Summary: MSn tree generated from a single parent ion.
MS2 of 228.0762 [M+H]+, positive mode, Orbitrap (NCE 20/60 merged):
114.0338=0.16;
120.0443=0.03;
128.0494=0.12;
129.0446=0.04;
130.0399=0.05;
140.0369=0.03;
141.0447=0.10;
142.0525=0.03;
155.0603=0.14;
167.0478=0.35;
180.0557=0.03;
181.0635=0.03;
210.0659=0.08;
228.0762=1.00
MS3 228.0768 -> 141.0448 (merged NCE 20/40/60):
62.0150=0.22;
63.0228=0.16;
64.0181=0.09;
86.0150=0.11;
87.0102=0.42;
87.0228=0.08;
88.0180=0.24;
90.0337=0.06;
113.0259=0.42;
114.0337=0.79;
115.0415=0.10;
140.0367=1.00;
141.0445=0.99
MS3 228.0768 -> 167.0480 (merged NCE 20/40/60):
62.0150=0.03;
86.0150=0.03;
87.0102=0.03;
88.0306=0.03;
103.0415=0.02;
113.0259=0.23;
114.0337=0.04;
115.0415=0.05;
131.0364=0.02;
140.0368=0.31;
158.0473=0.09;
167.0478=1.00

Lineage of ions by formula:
C12H10N3O2+ -(C3H5NO2)-> C9H5N2+
C12H10N3O2+ -(C2H5O2)-> C10H5N3+
Q: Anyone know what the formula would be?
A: C12H9N3O2
Q: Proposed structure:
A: Cc1cc(C(=O)O)nn1-c1cccc(C#N)c1
